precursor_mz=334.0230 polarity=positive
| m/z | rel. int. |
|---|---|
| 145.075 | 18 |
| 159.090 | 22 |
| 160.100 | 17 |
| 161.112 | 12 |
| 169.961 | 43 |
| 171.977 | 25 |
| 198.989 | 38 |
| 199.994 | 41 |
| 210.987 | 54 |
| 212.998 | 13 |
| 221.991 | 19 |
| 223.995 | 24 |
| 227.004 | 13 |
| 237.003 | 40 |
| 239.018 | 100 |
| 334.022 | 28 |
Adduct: [M+H]+
Neutral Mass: 333.0147
Formula: C11H16BrN3O2S
Name: N-[1-(5-bromo-6-methylpyridin-2-yl)pyrrolidin-3-yl]methanesulfonamide
Smiles: Cc1nc(N2CCC(NS(C)(=O)=O)C2)ccc1Br
Instrument: Bruker timsTOF Pro 2
Collision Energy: 40 eV
